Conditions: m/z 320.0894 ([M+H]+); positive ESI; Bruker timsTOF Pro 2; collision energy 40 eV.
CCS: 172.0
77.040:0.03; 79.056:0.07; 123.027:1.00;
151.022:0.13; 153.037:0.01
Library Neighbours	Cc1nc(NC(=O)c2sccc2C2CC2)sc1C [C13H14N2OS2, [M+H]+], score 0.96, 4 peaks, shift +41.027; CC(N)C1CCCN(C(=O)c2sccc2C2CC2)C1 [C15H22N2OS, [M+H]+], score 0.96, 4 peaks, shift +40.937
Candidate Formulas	C8H14F4N5O2P (0.0 ppm), C15H17N3OS2 (+2.6 ppm), C14H14ClN5O2 (-4.6 ppm), C14H13N3O6 (+5.3 ppm), C7H16ClF2N7OS (+8.7 ppm); 67 CHNOPSFCl formulas within 10 ppm
Formula	C15H17N3OS2
Smiles	O=C(c1sccc1C1CC1)N1CCN(c2nccs2)CC1
